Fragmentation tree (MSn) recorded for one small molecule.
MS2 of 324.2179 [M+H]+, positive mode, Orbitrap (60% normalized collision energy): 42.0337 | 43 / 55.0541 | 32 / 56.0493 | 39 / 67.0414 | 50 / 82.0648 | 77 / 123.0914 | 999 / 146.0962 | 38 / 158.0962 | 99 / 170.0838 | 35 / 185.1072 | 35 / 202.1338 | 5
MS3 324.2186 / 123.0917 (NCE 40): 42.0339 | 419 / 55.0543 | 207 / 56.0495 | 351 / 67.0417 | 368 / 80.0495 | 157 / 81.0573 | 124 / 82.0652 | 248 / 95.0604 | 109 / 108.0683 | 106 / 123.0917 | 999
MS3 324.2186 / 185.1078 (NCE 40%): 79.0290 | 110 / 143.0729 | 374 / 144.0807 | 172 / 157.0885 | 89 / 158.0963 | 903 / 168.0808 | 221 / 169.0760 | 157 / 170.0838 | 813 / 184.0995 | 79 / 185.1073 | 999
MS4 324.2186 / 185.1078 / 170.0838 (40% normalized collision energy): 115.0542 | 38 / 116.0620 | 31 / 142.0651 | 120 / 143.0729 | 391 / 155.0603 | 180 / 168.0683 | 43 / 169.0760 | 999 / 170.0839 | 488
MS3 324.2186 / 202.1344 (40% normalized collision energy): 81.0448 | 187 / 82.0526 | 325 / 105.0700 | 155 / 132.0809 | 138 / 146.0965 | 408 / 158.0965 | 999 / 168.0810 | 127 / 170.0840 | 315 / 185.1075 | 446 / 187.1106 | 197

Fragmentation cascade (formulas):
C19H26N5+, minus C12H15N3 gives C7H11N2+
C19H26N5+, minus C7H13N3 gives C12H13N2+, minus CH3 gives C11H10N2+
C19H26N5+, minus C7H10N2 gives C12H16N3+
1. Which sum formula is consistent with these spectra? C19H25N5
2. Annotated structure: Cc1ccc(C)c(-n2ncc(NC(C)c3cc(C)n(C)n3)c2C)c1
3. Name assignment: N-[1-(1,5-dimethyl-1H-pyrazol-3-yl)ethyl]-1-(2,5-dimethylphenyl)-5-methyl-1H-pyrazol-4-amine
